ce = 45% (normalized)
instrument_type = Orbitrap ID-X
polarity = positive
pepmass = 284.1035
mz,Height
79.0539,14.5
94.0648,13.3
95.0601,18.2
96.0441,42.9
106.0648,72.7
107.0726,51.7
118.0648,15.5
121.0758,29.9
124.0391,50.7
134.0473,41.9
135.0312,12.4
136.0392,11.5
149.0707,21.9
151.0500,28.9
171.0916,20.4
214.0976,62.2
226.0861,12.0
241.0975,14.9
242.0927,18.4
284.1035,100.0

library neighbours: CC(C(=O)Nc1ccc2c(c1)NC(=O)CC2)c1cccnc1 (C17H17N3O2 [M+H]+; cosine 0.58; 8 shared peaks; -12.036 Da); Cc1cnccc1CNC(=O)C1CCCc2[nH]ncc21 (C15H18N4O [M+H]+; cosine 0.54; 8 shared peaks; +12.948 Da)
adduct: [M+H]+
candidate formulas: C15H13N3O3 (+1.9 ppm), C12H14FN3O4 (-2.2 ppm), C13H15F2N3S (+2.6 ppm), C12H17ClF3NO (+4.1 ppm); 15 CHNOPSFCl formulas within 5 ppm
formula: C15H13N3O3
precursor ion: C15H14N3O3+
fragments: 242.0927 C13H12N3O2+; 79.0539 C6H7+
groups: phenol, benzene ring
smiles: Cc1ccc(-n2c(-c3ccc(O)cc3O)n[nH]c2=O)cc1
